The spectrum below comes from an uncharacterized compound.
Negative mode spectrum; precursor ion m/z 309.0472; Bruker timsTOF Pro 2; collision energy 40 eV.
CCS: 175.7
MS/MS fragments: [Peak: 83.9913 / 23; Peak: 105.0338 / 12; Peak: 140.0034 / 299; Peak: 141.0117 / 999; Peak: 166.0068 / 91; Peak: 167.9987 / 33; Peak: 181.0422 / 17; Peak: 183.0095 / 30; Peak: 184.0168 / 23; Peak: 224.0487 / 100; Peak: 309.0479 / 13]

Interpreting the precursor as [M-H]- gives M = 309.0472 + 1.0073, i.e. 310.0545 Da.
80 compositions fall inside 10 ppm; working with C14H15ClN2O2S (+0.6 ppm; RDBE 8).
Assign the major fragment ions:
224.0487 C11H11ClNO2-, loss of C3H3NS
167.9987 C8H5ClO2-, loss of C6H9N2S
166.0068 C8H5ClNO-, loss of C6H9NOS
141.0117 C7H6ClO-, loss of C7H8N2OS
140.0034 C7H5ClO-, loss of C7H9N2OS
Annotation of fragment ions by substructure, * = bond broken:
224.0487 *C(C)(C)NC(=O)c1cc(Cl)c(O)cc1C
167.9987 *C(=O)c1cc(Cl)c(O)cc1C
166.0068 *NC(=O)c1cc(Cl)c(*)cc1C
141.0117 *c1cc(Cl)c(O)cc1C
Our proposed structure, Cc1cc(O)c(Cl)cc1C(=O)NC(C)(C)c1nccs1, matches the formula C14H15ClN2O2S.
